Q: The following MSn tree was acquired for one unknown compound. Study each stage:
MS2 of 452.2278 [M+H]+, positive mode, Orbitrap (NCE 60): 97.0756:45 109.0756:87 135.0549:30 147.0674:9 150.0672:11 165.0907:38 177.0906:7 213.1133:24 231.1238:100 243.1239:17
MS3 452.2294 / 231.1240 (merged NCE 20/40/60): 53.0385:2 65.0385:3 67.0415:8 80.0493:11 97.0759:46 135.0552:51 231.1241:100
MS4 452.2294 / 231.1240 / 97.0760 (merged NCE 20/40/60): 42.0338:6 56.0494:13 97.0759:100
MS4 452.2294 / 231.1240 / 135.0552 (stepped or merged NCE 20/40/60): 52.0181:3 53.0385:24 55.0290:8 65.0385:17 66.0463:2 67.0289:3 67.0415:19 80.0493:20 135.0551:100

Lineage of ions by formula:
C24H30N5O4+, minus C12H15NO3 gives C12H15N4O+, minus C7H6N2O gives C5H9N2+
C24H30N5O4+, minus C12H15NO3 gives C12H15N4O+, minus C5H8N2 gives C7H7N2O+
1. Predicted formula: C24H29N5O4
2. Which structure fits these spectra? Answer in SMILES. COc1ccc(CCNC(=O)Cn2c(-n3nc(C)cc3C)nc3c(c2=O)CCC3)cc1OC
